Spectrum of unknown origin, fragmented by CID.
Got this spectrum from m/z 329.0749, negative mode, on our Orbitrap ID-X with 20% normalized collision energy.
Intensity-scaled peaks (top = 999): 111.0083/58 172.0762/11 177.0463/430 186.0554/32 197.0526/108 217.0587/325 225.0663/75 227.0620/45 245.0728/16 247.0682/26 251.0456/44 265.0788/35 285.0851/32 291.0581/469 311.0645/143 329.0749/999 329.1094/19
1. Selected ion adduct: [M-H]-
2. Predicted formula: C14H13F3N2O4
3. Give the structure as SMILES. O=C(NCC(F)(F)F)c1ccccc1NC(=O)C1CC1C(=O)O
